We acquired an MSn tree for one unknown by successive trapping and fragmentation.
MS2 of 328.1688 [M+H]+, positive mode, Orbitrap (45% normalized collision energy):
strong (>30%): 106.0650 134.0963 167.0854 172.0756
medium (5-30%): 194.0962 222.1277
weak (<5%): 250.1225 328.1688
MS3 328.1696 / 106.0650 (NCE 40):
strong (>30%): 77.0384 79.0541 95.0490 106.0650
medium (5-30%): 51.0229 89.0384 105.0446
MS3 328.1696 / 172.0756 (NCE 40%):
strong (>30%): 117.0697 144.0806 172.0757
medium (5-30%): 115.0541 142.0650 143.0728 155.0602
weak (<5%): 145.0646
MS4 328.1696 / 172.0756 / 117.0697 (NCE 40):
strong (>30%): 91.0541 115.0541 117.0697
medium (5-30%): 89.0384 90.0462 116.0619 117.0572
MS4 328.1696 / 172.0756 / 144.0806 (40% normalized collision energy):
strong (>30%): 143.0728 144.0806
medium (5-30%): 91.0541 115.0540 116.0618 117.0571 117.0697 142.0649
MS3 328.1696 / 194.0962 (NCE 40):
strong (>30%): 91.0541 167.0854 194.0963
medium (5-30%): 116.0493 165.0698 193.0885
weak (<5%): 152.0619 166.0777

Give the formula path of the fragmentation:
C23H22NO+, minus C16H14O gives C7H8N+
C23H22NO+, minus C12H12 gives C11H10NO+, minus C2HNO gives C9H9+
C23H22NO+, minus C12H12 gives C11H10NO+, minus CO gives C10H10N+
C23H22NO+, minus C9H10O gives C14H12N+
{"formula": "C23H21NO", "smiles": "O=C(C(c1ccccc1)c1ccccc1)N1CCCc2ccccc21"}
